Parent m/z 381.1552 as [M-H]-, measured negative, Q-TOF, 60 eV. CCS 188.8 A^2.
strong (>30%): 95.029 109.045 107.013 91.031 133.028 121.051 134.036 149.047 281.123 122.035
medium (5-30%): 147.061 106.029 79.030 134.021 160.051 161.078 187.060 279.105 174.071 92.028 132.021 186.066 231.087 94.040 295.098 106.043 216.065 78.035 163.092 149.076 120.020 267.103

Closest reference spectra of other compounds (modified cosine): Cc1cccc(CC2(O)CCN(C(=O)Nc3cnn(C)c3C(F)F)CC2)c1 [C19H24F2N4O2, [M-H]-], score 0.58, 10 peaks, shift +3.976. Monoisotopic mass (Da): 382.1617. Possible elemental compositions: C18H21F3N4O2 (+2.1 ppm), C15H28ClFN4O2S (+5.0 ppm), C14H17F3N10 (+9.2 ppm); 96 CHNOPSFCl formulas within 10 ppm. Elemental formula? C18H21F3N4O2. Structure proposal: Cn1ncc(NC(=O)N2CCC(CO)(Cc3ccc(F)cc3)C2)c1C(F)F.
